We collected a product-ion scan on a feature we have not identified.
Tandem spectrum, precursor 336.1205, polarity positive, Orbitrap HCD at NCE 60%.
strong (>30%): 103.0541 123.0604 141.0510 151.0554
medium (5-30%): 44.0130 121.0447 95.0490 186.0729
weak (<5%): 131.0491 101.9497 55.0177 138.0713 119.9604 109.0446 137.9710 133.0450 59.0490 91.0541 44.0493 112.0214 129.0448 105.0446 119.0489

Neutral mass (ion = [M+H]+): 336.1205 - 1.0073 = 335.1132 Da.
Entry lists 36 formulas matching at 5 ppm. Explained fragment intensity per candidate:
C18H16F3NO2 -0.3 ppm, 96%
C13H22FN3O2S2 -1.6 ppm, 95%
C21H15F2NO +3.1 ppm, 96%
C15H17F4NO3 -3.7 ppm, 96%
C11H13F4N7O +4.3 ppm, 97%
Both C18H16F3NO2 and C11H13F4N7O annotate the same product ions, yet the formula is C18H16F3NO2 (-0.3 ppm, RDBE 10).
Peak-by-peak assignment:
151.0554 C9H8FO+, loss of C9H9F2NO
141.0510 C8H7F2+, loss of C10H10FNO2
123.0604 C8H8F+, loss of C10H9F2NO2
121.0447 C8H6F+, loss of C10H11F2NO2
103.0541 C8H7+, loss of C10H10F3NO2
95.0490 C6H7O+, loss of C12H10F3NO
44.0130 CH2NO+, loss of C17H15F3O
Cleaved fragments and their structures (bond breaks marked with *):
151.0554 *C1CCOc2c(F)cccc21
141.0510 *C(C)c1c(F)cccc1F
We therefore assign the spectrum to CC(C(=O)NC1CCOc2c(F)cccc21)c1c(F)cccc1F, a compound of formula C18H16F3NO2.
